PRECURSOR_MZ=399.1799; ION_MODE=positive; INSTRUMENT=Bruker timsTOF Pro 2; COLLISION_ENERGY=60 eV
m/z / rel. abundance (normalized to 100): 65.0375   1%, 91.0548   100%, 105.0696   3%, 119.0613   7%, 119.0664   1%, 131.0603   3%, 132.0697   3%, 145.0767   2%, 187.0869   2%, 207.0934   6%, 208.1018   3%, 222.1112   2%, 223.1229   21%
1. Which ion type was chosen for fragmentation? [M+Na]+
2. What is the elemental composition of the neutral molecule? C22H24N4O2
3. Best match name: 1-benzyl-5-[(5-ethyl-1,2,4-oxadiazol-3-yl)methyl]-3-methyl-2,3,4,5-tetrahydro-1H-1,5-benzodiazepin-2-one
4. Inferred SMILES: CCc1nc(CN2CC(C)C(=O)N(Cc3ccccc3)c3ccccc32)no1
